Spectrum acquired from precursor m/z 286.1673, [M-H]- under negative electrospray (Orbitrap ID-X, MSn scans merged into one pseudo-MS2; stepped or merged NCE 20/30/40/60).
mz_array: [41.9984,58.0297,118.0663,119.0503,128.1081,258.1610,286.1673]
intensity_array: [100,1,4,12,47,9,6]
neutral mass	287.1746
candidate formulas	C15H21N5O (-0.1 ppm), C7H23ClFN9 (-1.1 ppm), C15H29NS2 (+1.5 ppm), C12H22FN5O2 (-4.1 ppm), C14H25NO5 (+4.5 ppm); 6 CHNOPSFCl formulas within 5 ppm
formula	C15H21N5O
diagnostic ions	41.9984 = cyanate
smiles	CCCC(C)CC(=O)NCc1ccc(-c2nn[nH]n2)cc1
